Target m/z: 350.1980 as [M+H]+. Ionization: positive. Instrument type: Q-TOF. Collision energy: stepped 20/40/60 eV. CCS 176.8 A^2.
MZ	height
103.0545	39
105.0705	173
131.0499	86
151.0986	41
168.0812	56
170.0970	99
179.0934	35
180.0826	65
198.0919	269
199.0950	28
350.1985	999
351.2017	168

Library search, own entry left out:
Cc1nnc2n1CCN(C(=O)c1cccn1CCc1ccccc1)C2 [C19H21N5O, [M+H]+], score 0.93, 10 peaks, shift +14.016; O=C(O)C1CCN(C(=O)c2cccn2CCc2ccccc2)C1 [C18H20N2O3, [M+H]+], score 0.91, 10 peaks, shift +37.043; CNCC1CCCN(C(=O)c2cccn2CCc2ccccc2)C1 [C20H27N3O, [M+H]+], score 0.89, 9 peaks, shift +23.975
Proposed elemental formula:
C20H23N5O
Which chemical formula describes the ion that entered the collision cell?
C20H24N5O+
Interpreted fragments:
198.0919 C13H12NO+, 180.0826 C13H10N+, 170.0970 C12H12N+, 168.0812 C12H10N+, 105.0705 C8H9+
Putative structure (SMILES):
CCc1nnc2n1CCN(C(=O)c1cccn1CCc1ccccc1)C2
